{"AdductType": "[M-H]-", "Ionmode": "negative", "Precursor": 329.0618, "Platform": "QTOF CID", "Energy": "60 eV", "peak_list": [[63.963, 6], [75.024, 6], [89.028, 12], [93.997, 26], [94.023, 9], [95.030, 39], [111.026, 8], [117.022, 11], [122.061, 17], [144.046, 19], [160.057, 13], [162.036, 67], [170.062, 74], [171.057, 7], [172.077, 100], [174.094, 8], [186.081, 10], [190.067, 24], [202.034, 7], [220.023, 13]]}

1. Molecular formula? C13H15FN2O5S
2. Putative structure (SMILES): CNS(=O)(=O)c1cc(C(=O)N2CCCC2C(=O)O)ccc1F
